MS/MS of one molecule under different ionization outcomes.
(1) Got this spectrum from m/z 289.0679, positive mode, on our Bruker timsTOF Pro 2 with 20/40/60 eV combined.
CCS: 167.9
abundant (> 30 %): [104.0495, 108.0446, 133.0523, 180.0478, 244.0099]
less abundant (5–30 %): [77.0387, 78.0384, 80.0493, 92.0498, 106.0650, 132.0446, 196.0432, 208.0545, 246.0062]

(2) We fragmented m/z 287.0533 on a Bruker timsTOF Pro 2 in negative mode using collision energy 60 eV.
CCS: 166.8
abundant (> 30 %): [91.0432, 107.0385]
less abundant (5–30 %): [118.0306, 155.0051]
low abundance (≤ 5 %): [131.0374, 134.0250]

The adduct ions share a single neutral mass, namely 288.0606 from 289.0679 as [M+H]+, 288.0606 from 287.0533 as [M-H]-.
- Top-ranked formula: C11H16N2O3S2
- Exercise: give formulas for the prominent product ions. from the [M+H]+ precursor, 244.0099 C9H10NO3S2+; 180.0478 C9H10NOS+; 133.0523 C8H7NO+; 104.0495 C7H6N+; 77.0387 C6H5+
- Connectivity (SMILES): CSCC(=O)Nc1ccc(S(=O)(=O)N(C)C)cc1
